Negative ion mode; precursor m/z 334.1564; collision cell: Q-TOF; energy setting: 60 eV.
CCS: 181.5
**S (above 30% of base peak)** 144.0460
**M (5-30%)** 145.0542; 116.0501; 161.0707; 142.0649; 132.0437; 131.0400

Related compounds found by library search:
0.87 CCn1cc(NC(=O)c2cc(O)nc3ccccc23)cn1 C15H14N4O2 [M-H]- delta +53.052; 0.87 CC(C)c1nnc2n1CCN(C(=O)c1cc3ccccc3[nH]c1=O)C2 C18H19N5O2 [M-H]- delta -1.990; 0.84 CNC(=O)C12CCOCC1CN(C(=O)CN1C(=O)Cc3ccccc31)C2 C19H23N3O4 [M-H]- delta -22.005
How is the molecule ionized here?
[M-H]-
Formula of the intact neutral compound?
C20H21N3O2
Q: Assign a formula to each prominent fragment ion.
161.0707 C9H9N2O-, 145.0542 C9H7NO-, 144.0460 C9H6NO-, 142.0649 C10H8N-, 116.0501 C8H6N-
Annotated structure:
O=C(NCc1ccc2c(c1)CC(=O)N2)NCC1CC1c1ccccc1
